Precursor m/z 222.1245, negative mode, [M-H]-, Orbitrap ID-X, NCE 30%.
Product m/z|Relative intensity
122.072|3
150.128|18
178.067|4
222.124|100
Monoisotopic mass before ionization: 223.1321. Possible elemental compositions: C11H17N3O2 (-1.3 ppm), C6H18ClN7 (+2.5 ppm). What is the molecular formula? C11H17N3O2. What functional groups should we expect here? carboxylic acid. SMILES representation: CC(C)Cn1nnc2c1CC(C(=O)O)CC2.
